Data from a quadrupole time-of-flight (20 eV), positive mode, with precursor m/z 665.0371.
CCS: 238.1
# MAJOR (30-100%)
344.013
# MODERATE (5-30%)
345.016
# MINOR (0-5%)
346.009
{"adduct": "[2M+Na]+", "neutral_mass": "321.0238", "formula": "C12H13ClFNO4S"}
